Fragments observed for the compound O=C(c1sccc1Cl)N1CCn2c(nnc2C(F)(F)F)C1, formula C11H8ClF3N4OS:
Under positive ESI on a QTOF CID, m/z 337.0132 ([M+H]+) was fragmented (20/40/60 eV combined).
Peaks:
| MZ | int | annotation |
| :--- | :--- | :--- |
| 337.014 | 53 | C11H9ClF3N4OS+ |
| 191.055 | 2 | C6H6F3N4+ |
| 144.952 | 100 | C5H2ClOS+ |
| 116.957 | 6 |  |
| 81.988 | 3 |  |
| 72.985 | 4 |  |
CCS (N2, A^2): 165.6
